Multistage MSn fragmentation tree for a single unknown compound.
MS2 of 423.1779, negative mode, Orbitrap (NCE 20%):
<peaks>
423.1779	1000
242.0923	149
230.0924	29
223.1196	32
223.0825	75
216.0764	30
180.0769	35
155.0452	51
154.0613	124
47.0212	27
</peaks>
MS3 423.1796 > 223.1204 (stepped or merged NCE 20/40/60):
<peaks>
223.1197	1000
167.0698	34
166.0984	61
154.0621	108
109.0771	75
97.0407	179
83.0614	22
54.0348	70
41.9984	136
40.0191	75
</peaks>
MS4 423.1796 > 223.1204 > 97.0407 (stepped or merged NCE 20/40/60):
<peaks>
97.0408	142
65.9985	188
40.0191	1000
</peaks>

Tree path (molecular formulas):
C21H23N6O4- -(C11H8N2O2)-> C10H15N4O2- -(C6H10N2O)-> C4H5N2O-
Adduct: [M-H]-
Formula: C21H24N6O4
Smiles: COc1ccccc1-c1cc(C(=O)N2CCN(c3cc(=O)n(C)c(=O)n3C)CC2)[nH]n1
